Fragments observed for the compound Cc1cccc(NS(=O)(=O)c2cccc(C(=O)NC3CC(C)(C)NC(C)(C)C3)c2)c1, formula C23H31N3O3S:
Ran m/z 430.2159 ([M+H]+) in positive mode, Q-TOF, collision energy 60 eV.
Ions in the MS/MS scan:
large (over 30%): 104.026 274.054 [C14H12NO3S+] | medium (5 to 30%): 76.032 [C6H4+] 81.071 [C6H9+] 106.066 [C7H8N+] 107.074 [C7H9N+] 123.117 [C9H15+] 165.070 167.075 170.061 181.089 182.097 [C13H12N+] 184.076 [C12H10NO+] 192.081 195.069 | small (up to 5%): 210.092
